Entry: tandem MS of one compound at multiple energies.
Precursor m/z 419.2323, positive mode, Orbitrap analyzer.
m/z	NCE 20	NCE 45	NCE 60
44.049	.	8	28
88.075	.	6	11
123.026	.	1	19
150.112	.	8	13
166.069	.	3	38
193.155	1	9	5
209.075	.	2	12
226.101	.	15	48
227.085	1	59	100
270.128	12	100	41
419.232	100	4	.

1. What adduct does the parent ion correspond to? [M+H]+
2. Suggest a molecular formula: C18H34N4O5S
3. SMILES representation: NCCOCCOCCOCCNC(=O)CCCCC1SCC2NC(=O)NC21
4. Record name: Biotin-PEG3-Amine
